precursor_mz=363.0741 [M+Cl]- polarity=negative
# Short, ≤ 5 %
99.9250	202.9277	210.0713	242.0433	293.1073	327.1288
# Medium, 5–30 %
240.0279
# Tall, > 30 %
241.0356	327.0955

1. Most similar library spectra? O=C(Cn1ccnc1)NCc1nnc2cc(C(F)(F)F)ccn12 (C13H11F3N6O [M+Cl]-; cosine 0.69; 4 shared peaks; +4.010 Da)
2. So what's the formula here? C18H17FN2OS
3. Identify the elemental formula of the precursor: C18H17ClFN2OS-
4. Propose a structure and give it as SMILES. CC(=O)NCCSc1c(-c2ccc(F)cc2)[nH]c2ccccc12
5. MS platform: Orbitrap ID-X
6. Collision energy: NCE 15/20/60 merged
